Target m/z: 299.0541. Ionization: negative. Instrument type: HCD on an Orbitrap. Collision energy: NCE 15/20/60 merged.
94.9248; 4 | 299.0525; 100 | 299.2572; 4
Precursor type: [M+Cl]-. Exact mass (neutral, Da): 264.0845. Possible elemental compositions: C6H12F4N4O3 (+0.6 ppm), C10H16O8 (+0.7 ppm), C11H15ClF2N2O (+2.3 ppm); 12 CHNOPSFCl formulas within 5 ppm. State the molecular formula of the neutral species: C10H16O8.
